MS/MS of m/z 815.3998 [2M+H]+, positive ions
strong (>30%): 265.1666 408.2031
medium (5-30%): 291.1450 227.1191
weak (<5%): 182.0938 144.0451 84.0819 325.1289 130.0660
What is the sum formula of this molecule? C22H25N5O3. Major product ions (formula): 408.2031 C22H26N5O3+, 291.1450 C14H19N4O3+, 265.1666 C13H21N4O2+. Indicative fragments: 84.0819 = tetrahydropyridinium (piperidine type). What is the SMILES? O=C(c1cc2ccccc2[nH]1)N1CCCC(n2ncc(N3CCC(O)C3)cc2=O)C1. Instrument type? Bruker timsTOF Pro 2. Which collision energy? 60 eV. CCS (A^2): 277.9.
